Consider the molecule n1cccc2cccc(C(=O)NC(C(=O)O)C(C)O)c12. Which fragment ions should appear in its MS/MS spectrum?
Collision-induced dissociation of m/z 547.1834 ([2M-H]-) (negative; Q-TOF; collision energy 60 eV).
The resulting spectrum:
100.0031; 66 = C3H2NO3-
128.0498; 1000 = C9H6N-
130.0656; 23 = C9H8N-
142.0646; 51
157.0760; 62 = C10H9N2-
182.0483; 26 = C11H6N2O-
183.0559; 69 = C11H7N2O-
185.0717; 139 = C11H9N2O-
211.0875; 557 = C13H11N2O-
CCS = 215.3
